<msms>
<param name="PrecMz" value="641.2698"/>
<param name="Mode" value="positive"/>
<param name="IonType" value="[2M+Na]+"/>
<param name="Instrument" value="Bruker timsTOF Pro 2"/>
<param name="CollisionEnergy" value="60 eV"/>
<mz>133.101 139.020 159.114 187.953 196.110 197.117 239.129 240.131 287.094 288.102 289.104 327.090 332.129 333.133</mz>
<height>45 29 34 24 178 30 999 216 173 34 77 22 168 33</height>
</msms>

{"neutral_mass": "309.1399", "formula": "C16H23NO3S", "fragments": "332.129 C16H23NNaO3S+, 196.110 C12H15NNa+, 133.101 C10H13+", "groups": "amide; alcohol; benzene ring", "smiles": "CC(NC(=O)CS(=O)CCO)c1ccc2c(c1)CCCC2"}
